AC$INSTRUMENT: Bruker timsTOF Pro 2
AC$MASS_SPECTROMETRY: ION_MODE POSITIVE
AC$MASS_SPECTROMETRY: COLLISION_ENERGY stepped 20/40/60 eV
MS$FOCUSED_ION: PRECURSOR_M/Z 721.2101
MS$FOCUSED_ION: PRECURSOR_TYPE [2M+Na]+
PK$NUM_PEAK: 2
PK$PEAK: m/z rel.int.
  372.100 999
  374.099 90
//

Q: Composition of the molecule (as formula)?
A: C16H19N3O4S
